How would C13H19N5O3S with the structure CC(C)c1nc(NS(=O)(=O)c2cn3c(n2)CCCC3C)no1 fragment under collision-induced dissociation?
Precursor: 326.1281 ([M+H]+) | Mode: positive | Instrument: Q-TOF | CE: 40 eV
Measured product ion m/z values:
strong (>30%): 96.0815 135.0920 151.0870
medium (5-30%): 155.0641 199.0541
weak (<5%): 69.0705 79.0548 108.0816
